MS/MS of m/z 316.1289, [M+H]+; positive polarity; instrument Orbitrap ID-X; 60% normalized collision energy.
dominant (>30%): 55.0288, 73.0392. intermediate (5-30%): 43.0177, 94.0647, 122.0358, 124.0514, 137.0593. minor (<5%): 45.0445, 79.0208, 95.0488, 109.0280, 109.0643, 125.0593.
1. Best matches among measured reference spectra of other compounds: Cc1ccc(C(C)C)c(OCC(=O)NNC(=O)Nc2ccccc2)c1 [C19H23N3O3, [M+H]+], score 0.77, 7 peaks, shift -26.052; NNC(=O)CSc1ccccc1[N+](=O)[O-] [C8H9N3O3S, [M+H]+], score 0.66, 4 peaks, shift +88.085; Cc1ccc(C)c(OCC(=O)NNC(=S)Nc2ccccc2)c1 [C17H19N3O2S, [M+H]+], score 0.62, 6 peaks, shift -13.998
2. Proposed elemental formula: C16H17N3O4
3. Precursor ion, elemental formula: C16H18N3O4+
4. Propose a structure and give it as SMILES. COc1ccccc1OCC(=O)NNC(=O)Nc1ccccc1
